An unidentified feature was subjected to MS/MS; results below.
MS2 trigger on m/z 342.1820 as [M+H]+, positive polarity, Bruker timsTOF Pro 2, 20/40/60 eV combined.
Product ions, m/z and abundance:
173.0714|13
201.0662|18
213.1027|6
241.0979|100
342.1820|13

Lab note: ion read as [M+H]+, so M = 342.1820 - 1.0073 = 341.1747 Da.
Candidate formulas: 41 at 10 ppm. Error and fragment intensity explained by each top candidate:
C19H23N3O3 +2.3 ppm, 100%
C17H28NO4P -2.6 ppm, 100%
C18H28ClNO3 -3.1 ppm, 100%
Fragment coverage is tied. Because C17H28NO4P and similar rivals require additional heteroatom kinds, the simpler C19H23N3O3 is chosen (+2.3 ppm; RDBE 10).
Reading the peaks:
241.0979 C14H13N2O2+, loss of C5H11NO
213.1027 C13H13N2O+, loss of C6H11NO2
201.0662 C11H9N2O2+, loss of C8H15NO
173.0714 C10H9N2O+, loss of C9H15NO2
Structural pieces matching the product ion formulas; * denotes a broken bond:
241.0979 *C(=O)CCc1nc2ccccc2c(=O)n1C1CC1
213.1027 *CCc1nc2ccccc2c(=O)n1C1CC1
201.0662 *C(=O)CCc1nc2ccccc2c(=O)n1*
173.0714 *CCc1nc2ccccc2c(=O)n1*
Conclusion: 3-(3-cyclopropyl-4-oxo-3,4-dihydroquinazolin-2-yl)-N-[(oxolan-2-yl)methyl]propanamide, C19H23N3O3, O=C(CCc1nc2ccccc2c(=O)n1C1CC1)NCC1CCCO1.
